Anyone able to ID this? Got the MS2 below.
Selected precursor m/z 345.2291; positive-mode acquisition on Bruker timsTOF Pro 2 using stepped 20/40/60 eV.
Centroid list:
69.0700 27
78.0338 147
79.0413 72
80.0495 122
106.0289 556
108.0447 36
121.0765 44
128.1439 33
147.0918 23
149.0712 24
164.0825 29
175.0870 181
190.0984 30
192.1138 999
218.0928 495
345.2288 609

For [M+H]+ the neutral molecule weighs 345.2291 - 1.0073 = 344.2218.
Of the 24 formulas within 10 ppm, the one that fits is C19H28N4O2 (+1.7 ppm, RDBE 8).
Formulas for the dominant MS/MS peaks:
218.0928 C11H12N3O2+, loss of C8H17N
192.1138 C10H14N3O+, loss of C9H15NO
175.0870 C10H11N2O+, loss of C9H18N2O
106.0289 C6H4NO+, loss of C13H25N3O
80.0495 C5H6N+, loss of C14H23N3O2
79.0413 C5H5N+, loss of C14H24N3O2
78.0338 C5H4N+, loss of C14H25N3O2
Portions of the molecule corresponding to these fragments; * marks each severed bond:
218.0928 *C(=O)NC1CCN(C(=O)c2ccncc2)C1
192.1138 *NC1CCN(C(=O)c2ccncc2)C1
175.0870 *C1CCN(C(=O)c2ccncc2)C1
106.0289 *C(=O)c1ccncc1
This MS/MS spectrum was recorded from O=C(NCCC1CCCCC1)NC1CCN(C(=O)c2ccncc2)C1, which has the formula C19H28N4O2.
